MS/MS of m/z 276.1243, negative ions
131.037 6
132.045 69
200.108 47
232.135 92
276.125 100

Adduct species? [M-H]-
From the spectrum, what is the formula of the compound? C15H19NO4
Precursor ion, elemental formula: C15H18NO4-
Which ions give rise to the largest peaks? 232.135 C14H18NO2-; 200.108 C13H14NO-; 132.045 C8H6NO-; 131.037 C8H5NO-
Q: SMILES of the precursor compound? COCc1ccccc1C(=O)N1CCCC(C(=O)O)C1
Instrument: Bruker timsTOF Pro 2
Energy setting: 20 eV
CCS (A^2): 165.4
